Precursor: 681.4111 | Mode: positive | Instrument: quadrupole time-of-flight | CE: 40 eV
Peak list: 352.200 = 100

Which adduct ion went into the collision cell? [2M+Na]+. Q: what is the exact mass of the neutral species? 329.2103. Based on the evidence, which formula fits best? C19H27N3O2. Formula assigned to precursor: C38H54N6NaO4+.
